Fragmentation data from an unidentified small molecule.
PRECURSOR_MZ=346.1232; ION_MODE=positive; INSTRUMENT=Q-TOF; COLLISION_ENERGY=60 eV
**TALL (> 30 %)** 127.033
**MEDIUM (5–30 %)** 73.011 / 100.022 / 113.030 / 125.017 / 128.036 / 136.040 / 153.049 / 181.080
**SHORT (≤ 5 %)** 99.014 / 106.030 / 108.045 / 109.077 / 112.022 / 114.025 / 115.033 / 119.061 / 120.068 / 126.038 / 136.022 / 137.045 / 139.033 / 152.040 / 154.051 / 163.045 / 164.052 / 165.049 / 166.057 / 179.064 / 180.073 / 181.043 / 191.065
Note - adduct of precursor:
[M+H]+
Anyone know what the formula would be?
C17H19N3O3S
Candidate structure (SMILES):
Cc1cnc(N2CCC(C(=O)Nc3ccc4c(c3)OCO4)CC2)s1
Name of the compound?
N-(1,3-dioxaindan-5-yl)-1-(5-methyl-1,3-thiazol-2-yl)piperidine-4-carboxamide
